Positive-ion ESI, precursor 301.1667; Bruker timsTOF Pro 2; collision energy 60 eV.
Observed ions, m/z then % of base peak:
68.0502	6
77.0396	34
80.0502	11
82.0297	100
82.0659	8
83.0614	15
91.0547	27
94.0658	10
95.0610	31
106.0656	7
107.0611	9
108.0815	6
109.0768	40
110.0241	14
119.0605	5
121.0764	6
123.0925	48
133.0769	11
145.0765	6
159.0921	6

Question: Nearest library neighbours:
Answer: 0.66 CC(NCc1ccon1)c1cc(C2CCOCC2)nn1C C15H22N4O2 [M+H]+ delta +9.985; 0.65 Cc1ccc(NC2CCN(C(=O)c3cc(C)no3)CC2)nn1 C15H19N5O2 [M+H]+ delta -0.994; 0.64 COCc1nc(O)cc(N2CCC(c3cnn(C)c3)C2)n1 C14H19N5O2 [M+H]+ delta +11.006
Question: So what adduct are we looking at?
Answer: [M+H]+
Question: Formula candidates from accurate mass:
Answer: C11H23F3N4S (-0.4 ppm), C16H20N4O2 (+2.7 ppm), C13H24ClF3N2 (+4.7 ppm), C11H18F2N8 (-9.4 ppm); 25 CHNOPSFCl formulas within 10 ppm
Question: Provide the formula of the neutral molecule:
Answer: C16H20N4O2
Question: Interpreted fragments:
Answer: 123.0925 C7H11N2+, 109.0768 C6H9N2+, 95.0610 C5H7N2+, 82.0297 C4H4NO+, 77.0396 C6H5+
Question: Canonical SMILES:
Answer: Cc1cc(C(=O)N2C3CCC2CC(c2ccnn2C)C3)on1
